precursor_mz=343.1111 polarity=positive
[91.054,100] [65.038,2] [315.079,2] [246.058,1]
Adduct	[M+H]+
Candidate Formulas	C18H18N2O3S (0.0 ppm), C18H16ClFN4 (-2.7 ppm), C13H13F3N6O2 (-4.0 ppm), C12H20ClF5O3 (+5.0 ppm); 45 CHNOPSFCl formulas within 5 ppm
Formula	C18H18N2O3S
Smiles	CCOC(=O)c1sc(C)c2c(=O)n(Cc3ccccc3)c(C)nc12
Name	ethyl 3-benzyl-2,5-dimethyl-4-oxo-3,4-dihydrothieno[3,4-d]pyrimidine-7-carboxylate
Instrument	Orbitrap ID-X
Collision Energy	NCE 60%
